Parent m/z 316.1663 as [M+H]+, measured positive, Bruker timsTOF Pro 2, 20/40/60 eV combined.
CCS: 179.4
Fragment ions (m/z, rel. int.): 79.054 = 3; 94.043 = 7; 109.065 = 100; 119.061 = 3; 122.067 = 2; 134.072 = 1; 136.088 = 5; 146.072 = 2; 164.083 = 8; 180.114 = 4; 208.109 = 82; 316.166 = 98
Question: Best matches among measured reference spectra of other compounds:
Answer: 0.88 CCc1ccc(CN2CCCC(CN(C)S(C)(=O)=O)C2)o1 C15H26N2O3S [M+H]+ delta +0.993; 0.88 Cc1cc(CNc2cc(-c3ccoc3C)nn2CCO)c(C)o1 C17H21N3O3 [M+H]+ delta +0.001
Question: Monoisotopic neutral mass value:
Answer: 315.1583
Question: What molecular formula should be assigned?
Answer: C17H21N3O3
Question: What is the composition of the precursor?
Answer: C17H22N3O3+
Question: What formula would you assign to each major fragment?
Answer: 208.109 C10H14N3O2+; 164.083 C8H10N3O+; 109.065 C7H9O+
Question: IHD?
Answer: 9
Question: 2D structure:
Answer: C(O)Cn1nc(-c2ccoc2C)cc1NCc1ccc(CC)o1
